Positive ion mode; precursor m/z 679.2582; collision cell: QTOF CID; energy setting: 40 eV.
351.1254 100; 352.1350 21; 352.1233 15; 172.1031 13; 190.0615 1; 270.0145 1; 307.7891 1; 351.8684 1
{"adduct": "[2M+Na]+", "neutral_mass": "328.1358", "formula": "C17H20N4OS", "fragments": "351.1254 C17H20N4NaOS+", "smiles": "Cc1ncsc1-c1ccc(CN2CC(N3CCNC3=O)C2)cc1"}
